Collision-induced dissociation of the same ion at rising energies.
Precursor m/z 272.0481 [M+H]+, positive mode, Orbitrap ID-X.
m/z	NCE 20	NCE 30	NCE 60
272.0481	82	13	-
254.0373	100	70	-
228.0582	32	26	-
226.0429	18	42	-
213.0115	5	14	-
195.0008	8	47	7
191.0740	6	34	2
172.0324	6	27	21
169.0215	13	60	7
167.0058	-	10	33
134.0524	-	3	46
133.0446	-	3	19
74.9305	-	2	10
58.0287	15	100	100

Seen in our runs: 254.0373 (C12H10ClFNO2+) tops the low-energy scan, 58.0287 (C2H4NO+) tops the high-energy scan.
Label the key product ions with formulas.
254.0373 C12H10ClFNO2+, 228.0582 C11H12ClFNO+, 226.0429 C11H10ClFNO+, 213.0115 C10H7ClFO2+, 195.0008 C10H5ClFO+, 191.0740 C11H10FNO+, 172.0324 C8H8ClFN+, 169.0215 C9H7ClF+
Which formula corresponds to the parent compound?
C12H11ClFNO3
Translate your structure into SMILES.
CN1C(=O)CC(C(=O)O)C1c1ccc(Cl)c(F)c1
